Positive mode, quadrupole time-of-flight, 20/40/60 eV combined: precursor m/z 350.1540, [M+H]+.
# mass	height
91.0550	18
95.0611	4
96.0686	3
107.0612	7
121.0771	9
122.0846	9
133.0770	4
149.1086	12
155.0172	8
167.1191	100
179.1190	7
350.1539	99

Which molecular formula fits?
C17H23N3O3S
Assigned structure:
Cc1ccc(S(=O)(=O)NCC2CCCOC2c2nccn2C)cc1
